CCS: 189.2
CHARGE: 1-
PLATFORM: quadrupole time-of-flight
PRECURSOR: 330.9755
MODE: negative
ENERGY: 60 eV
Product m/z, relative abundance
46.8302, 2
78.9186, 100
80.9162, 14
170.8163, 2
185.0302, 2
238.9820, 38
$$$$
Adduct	[M-H]-
Formula	C11H13BrN2O3S
Diagnostic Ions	78.9186 = bromide
Name	N-(5-bromo-4-methylpyridin-2-yl)-1,1-dioxo-1lambda6-thiolane-3-carboxamide
Smiles	Cc1cc(NC(=O)C2CCS(=O)(=O)C2)ncc1Br
